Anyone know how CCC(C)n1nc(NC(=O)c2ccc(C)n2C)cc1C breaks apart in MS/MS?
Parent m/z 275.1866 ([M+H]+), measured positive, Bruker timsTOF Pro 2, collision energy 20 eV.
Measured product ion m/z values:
275.187:94 <C15H23N4O+>
257.176:24 <C15H21N4+>
219.124:18 <C11H15N4O+>
201.114:4 <C11H13N4+>
180.114:15 <C9H14N3O+>
124.051:8 <C5H6N3O+>
122.061:14 <C7H8NO+>
96.081:100 <C6H10N+>
81.057:2 <C5H7N+>
